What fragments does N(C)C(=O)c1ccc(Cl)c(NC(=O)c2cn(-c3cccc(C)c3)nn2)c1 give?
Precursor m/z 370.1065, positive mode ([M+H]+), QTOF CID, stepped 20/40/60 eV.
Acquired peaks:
major, over 30%: [339.0656,311.0590,247.0878,158.0610,130.0661]
moderate, 5 to 30%: [285.0804,283.0649,275.0869,219.0934,186.0674,167.0382,166.0061,132.0817,118.0657,103.0550,91.0552]
Ion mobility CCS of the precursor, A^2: 198.1
